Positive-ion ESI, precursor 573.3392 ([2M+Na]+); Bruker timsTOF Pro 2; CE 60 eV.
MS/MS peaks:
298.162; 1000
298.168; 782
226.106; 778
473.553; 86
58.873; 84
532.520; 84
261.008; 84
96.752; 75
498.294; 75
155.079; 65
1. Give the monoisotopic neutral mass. 275.1746
2. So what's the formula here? C14H21N5O
3. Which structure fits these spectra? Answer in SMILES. n1nc(C)n2nc(NC3CC(C)(OC)C3(C)C)ccc12
